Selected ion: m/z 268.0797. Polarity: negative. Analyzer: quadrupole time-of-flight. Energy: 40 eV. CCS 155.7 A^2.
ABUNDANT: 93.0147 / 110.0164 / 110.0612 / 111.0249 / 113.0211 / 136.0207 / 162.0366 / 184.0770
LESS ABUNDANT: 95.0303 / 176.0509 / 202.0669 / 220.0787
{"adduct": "[M-H]-", "formula": "C13H13F2NO3", "smiles": "CC1(C(=O)O)CCCN1C(=O)c1ccc(F)cc1F"}
